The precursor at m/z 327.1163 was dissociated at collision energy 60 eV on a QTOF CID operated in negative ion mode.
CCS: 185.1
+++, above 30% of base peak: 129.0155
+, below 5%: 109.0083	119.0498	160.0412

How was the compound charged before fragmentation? [M-H]-
Candidate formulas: C15H18F2N2O4 (+0.3 ppm), C15H21FN2O3S (-6.4 ppm), C21H16N2O2 (+7.3 ppm), C15H19ClF2N4 (-9.3 ppm), C16H17ClN6 (+9.9 ppm); 61 CHNOPSFCl formulas within 10 ppm
Predicted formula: C15H18F2N2O4
Fragment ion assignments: 129.0155 C6H3F2O-
Total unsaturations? 7
Elucidated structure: CC(Oc1cccc(F)c1F)C(=O)N1CCN(CC(=O)O)CC1
Which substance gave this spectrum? 2-{4-[2-(2,3-difluorophenoxy)propanoyl]piperazin-1-yl}acetic acid
